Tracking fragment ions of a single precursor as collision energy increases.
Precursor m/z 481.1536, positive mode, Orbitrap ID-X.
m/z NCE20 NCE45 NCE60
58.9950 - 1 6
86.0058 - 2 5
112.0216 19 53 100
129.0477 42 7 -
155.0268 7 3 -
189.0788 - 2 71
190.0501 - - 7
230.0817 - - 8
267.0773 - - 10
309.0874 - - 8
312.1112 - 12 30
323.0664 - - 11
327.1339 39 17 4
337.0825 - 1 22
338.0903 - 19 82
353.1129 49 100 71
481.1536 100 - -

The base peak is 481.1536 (C24H25N4O5S+) when the collision energy is low and 112.0216 (C5H6NS+) when it is high.
Adduct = [M+H]+
Formula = C24H24N4O5S
Smiles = COc1cc(Oc2ccnc3cc(OC)c(OC)cc23)ccc1NC(=O)NC(C)c1nccs1
